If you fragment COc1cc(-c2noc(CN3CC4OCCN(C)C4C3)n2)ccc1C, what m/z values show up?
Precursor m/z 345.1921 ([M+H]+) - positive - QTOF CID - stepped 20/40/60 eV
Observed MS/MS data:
- w [0-5%]: 80.050 [C5H6N+] / 82.066 [C5H8N+]
- m [5-30%]: 84.081 [C5H10N+] / 94.065 [C6H8N+]
- s [30-100%]: 112.077 [C6H10NO+] / 155.119 [C8H15N2O+] / 345.193 [C18H25N4O3+]
CCS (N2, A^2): 190.6
